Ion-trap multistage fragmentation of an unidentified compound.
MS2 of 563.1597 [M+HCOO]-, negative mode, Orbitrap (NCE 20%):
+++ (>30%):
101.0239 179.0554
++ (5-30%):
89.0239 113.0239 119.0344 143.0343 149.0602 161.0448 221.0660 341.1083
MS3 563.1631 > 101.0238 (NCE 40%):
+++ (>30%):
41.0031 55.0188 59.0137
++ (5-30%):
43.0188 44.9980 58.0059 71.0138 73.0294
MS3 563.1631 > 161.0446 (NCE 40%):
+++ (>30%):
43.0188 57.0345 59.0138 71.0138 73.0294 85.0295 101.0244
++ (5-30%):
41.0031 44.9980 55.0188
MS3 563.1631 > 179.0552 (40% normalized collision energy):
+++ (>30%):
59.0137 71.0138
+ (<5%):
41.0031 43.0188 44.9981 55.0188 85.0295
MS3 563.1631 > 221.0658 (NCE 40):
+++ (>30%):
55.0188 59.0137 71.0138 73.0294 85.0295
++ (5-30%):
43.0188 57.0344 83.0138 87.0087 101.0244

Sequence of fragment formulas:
C23H31O16- -(C19H26O13)-> C4H5O3-
C23H31O16- -(C17H22O11)-> C6H9O5-
C23H31O16- -(C17H20O10)-> C6H11O6-
C23H31O16- -(C15H18O9)-> C8H13O7-
Question: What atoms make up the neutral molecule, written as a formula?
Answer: C22H30O14
Question: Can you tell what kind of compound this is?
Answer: Organic oxygen compounds > Organooxygen compounds
Question: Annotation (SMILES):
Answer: C=CC1C2=CCOC(=O)C2=COC1OC1OC(COC2OC(CO)C(O)C(O)C2O)C(O)C(O)C1O
Question: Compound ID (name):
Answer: 6'-O-beta-D-Glucosylgentiopicroside
